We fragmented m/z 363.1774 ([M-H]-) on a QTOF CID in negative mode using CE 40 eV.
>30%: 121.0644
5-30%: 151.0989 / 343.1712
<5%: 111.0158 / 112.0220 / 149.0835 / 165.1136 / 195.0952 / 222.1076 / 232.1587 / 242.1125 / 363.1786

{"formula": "C17H25FN6S", "groups": "tertiary amine; pyrrolidine; thiazole", "smiles": "Cc1ncsc1CN1CC(F)CC1CN(C)Cc1nc(C2CC2)n[nH]1"}
